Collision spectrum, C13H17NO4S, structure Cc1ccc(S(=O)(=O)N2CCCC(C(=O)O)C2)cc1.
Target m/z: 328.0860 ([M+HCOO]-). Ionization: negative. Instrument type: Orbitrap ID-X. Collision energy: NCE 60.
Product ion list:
strong (>30%): 155.0165 [C7H7O2S-] 170.0273 [C7H8NO2S-]
medium (5-30%): 63.9619 [O2S-] 64.9697 [HO2S-] 106.0657 238.0898 [C12H16NO2S-]
weak (<5%): 91.0548 [C7H7-]
